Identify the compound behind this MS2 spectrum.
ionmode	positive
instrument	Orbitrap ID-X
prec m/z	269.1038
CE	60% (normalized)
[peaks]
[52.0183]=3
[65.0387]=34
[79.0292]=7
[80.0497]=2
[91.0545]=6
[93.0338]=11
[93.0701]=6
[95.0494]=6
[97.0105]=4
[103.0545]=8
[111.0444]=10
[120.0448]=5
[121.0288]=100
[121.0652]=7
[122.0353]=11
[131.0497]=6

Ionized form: [M+H]+. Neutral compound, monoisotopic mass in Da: 268.0960. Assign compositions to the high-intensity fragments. 103.0545 C8H7+, 93.0338 C6H5O+, 65.0387 C5H5+. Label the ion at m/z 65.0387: C5H5+. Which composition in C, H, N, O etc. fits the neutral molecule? C14H12N4O2. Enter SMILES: CCOc1ccccc1-c1nc(-c2ccncn2)no1.
